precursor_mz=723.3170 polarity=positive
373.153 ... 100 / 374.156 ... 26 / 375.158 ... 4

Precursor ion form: [2M+Na]+. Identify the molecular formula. C21H22N2O3. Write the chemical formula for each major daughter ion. 373.153 C21H22N2NaO3+. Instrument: Bruker timsTOF Pro 2. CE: 40 eV. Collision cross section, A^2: 274.8.
